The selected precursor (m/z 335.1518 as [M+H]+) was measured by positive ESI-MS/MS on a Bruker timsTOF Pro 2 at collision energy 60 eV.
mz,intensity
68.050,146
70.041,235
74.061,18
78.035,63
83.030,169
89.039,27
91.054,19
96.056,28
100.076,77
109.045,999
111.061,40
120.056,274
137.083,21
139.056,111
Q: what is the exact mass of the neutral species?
334.1441
Determine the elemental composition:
C16H19FN4O3
Peak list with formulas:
139.056 C8H8FO+; 111.061 C7H8F+; 109.045 C7H6F+; 100.076 C5H10NO+; 83.030 C5H4F+; 70.041 C2H4N3+; 68.050 C4H6N+
How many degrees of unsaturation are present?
9
Functional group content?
amide; methoxy; benzene ring; pyrrolidine; aryl fluoride
Name:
2-(5-fluoro-2-methoxyphenyl)-1-[(2S,4R)-4-methoxy-2-(1H-1,2,4-triazol-5-yl)pyrrolidin-1-yl]ethan-1-one
Annotated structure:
N1(C(=O)Cc2cc(F)ccc2OC)CC(OC)CC1c1ncn[nH]1
